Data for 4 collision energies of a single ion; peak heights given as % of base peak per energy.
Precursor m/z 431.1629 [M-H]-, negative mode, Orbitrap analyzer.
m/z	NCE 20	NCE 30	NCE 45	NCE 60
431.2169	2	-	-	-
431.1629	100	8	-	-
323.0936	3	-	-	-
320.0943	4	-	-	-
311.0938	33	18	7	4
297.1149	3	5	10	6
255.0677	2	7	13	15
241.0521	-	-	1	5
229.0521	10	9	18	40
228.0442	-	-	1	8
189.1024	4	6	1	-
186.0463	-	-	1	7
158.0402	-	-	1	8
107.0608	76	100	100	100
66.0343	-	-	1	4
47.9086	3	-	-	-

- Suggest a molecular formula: C23H21FN6O2
- Annotated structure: Cc1cccc(NC(=O)C2CCCN(c3ncnc4onc(-c5ccc(F)cc5)c34)C2)n1
